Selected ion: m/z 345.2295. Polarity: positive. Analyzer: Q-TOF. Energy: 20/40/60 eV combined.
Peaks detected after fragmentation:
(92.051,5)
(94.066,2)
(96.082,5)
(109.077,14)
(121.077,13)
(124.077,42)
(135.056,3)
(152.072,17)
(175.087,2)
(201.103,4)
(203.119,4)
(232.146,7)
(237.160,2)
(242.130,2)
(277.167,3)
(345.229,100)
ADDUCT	[M+H]+
FORMULA	C19H28N4O2
SMILES	Cc1cccc(NC(=O)C2CCCN(CC(=O)NC(C)C3CC3)C2)n1
